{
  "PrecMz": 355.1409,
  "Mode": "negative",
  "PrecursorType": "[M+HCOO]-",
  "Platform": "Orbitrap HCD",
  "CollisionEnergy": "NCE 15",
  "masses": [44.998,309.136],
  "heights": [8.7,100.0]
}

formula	C17H18N4O2
precursor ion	C18H19N4O4-
smiles	Cc1onc(-c2ccccc2)c1C(=O)NCCCn1ccnc1
